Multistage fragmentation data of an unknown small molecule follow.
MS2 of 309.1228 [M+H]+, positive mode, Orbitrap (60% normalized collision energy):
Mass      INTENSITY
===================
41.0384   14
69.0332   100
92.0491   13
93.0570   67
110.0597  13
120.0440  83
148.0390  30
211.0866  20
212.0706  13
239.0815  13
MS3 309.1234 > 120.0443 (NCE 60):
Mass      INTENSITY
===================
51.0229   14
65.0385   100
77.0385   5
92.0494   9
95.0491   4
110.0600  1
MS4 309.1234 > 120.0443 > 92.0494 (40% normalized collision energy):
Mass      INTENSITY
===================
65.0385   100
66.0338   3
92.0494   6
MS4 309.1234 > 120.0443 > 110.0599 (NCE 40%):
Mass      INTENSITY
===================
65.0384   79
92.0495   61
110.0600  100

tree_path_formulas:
C18H17N2O3+ -(C11H11NO2)-> C7H6NO+ -(CO)-> C6H6N+
1. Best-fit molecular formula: C18H16N2O3
2. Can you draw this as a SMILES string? Cc1ccc2c(c1)NC(=O)c1cc(NC(=O)C3CC3)ccc1O2
